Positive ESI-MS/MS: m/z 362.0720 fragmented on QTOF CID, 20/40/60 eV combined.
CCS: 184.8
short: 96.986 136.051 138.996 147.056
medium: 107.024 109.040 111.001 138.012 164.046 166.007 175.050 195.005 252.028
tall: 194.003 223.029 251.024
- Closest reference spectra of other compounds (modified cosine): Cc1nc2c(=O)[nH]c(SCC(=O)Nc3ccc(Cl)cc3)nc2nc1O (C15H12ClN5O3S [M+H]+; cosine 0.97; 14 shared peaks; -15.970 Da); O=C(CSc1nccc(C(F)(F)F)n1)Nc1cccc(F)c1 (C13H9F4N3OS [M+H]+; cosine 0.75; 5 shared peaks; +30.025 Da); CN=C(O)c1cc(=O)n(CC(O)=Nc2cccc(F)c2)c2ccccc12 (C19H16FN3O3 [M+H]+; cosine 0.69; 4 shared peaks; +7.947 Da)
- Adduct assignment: [M+H]+
- MONOISOTOPIC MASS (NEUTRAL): 361.0645
- Which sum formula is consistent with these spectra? C15H12FN5O3S
- Any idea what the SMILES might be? c1cc(NC(=O)CSc2nc3nc(O)c(C)nc3c(=O)[nH]2)ccc1F
